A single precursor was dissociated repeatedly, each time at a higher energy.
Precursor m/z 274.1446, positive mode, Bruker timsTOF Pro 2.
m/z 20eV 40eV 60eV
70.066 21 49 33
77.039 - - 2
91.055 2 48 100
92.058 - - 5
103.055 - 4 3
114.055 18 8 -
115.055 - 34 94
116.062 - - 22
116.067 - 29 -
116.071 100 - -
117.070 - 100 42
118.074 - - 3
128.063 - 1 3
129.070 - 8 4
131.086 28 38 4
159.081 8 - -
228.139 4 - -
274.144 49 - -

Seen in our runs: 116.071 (C5H10NO2+) tops the low-energy scan, 91.055 (C7H7+) tops the high-energy scan.
Adduct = [M+H]+
Fragments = 131.086 C10H11+; 117.070 C9H9+; 116.071 C5H10NO2+; 115.055 C9H7+; 114.055 C5H8NO2+; 91.055 C7H7+; 70.066 C4H8N+
Formula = C16H19NO3
Smiles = C=CC(CC(=O)N1CCCC1C(=O)O)c1ccccc1
Name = (2S)-1-(3-phenylpent-4-enoyl)pyrrolidine-2-carboxylic acid
